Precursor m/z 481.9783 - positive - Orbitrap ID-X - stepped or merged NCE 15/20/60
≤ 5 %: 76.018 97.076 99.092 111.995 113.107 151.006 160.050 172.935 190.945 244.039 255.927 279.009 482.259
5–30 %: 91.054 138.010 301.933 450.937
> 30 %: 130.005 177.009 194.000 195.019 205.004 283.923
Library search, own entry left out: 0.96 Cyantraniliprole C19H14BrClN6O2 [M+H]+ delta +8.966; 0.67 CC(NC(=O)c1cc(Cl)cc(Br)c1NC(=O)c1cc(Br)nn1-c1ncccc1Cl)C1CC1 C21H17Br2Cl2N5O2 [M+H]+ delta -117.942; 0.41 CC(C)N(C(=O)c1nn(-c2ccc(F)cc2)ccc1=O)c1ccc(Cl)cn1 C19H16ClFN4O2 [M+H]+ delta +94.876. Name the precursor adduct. [M+H]+. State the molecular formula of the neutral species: C18H14BrCl2N5O2. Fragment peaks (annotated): 283.923 C9H4BrClN3O+; 194.000 C9H5ClNO2+; 177.009 C8H4ClN3+. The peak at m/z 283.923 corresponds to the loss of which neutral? C9H11ClN2O. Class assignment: Pyridines and derivatives / Pyrazolylpyridines. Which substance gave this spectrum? Chlorantraniliprole. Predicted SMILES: c1cnc(-n2nc(Br)cc2C(=O)Nc2c(C)cc(Cl)cc2C(=O)NC)c(Cl)c1.
